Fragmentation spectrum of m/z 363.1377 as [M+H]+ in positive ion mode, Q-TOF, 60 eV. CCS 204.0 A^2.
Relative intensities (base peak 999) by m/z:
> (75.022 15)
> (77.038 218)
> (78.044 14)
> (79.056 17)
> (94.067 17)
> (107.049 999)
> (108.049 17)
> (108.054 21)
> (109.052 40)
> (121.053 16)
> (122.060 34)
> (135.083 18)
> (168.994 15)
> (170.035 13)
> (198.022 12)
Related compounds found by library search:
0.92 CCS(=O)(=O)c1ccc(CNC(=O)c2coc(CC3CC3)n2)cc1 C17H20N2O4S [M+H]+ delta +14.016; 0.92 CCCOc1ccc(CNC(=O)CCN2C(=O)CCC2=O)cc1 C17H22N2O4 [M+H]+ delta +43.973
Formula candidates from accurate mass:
C18H22N2O4S (+1.1 ppm), C12H28Cl2N4O2S (-1.6 ppm), C11H19F5N6S (-2.2 ppm), C16H25ClFN2O2P (-6.1 ppm), C18H19FN2O5 (+7.2 ppm); 101 CHNOPSFCl formulas within 10 ppm
Elemental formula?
C18H22N2O4S
What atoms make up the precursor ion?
C18H23N2O4S+
Give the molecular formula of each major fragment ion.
107.049 C7H7O+; 77.038 C6H5+
Diagnostic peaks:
107.049 = hydroxybenzyl; 77.038 = phenyl
Report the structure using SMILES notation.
CCOc1ccc(CN(C)C(=O)c2cccc(S(=O)(=O)NC)c2)cc1
